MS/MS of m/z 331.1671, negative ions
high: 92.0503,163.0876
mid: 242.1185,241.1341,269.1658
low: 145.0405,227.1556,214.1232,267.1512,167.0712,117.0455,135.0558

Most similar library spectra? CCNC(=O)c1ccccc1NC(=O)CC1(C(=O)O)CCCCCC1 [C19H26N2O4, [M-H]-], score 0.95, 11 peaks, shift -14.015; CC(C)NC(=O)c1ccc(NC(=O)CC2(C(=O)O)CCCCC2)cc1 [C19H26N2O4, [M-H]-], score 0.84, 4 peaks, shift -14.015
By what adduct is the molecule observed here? [M-H]-
Formulas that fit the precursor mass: C11H24N8O2S (+0.3 ppm), C11H21F5N6 (-1.2 ppm), C10H26ClFN6O3 (+1.5 ppm), C18H24N2O4 (+2.3 ppm), C12H25N6O3P (+5.4 ppm); 35 CHNOPSFCl formulas within 10 ppm
Which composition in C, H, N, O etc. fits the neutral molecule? C18H24N2O4
Annotated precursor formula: C18H23N2O4-
Predicted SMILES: CCNC(=O)c1ccccc1NC(=O)CC1(C(=O)O)CCCCC1
Name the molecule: 1-({[2-(ethylcarbamoyl)phenyl]carbamoyl}methyl)cyclohexane-1-carboxylic acid
Instrument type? Bruker timsTOF Pro 2
Collision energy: 40 eV
Collision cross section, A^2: 253.0
